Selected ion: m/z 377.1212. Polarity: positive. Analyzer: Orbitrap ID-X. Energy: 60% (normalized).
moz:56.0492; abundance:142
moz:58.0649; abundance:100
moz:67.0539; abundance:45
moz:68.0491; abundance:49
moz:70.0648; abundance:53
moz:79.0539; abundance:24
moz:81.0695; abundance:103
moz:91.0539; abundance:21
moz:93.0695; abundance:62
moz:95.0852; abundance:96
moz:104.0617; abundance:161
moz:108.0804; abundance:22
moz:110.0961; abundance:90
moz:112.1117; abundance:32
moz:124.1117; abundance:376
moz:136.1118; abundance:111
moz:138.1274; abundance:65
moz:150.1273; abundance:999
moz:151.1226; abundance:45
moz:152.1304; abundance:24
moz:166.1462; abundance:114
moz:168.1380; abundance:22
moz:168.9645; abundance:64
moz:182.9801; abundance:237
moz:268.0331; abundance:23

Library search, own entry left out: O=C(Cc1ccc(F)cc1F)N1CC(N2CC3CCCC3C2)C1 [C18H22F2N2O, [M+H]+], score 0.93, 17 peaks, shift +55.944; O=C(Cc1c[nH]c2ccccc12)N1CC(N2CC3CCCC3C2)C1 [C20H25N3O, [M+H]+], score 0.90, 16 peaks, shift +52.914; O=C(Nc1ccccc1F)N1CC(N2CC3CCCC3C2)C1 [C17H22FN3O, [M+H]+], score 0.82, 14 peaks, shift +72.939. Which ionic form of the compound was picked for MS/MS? [M+H]+. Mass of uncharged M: 376.1150. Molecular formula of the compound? C19H25BrN2O. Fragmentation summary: 182.9801 C8H8Br+; 150.1273 C10H16N+; 124.1117 C8H14N+; 104.0617 C8H8+; 56.0492 C3H6N+. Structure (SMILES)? O=C(CCc1ccccc1Br)N1CC(N2CC3CCCC3C2)C1.
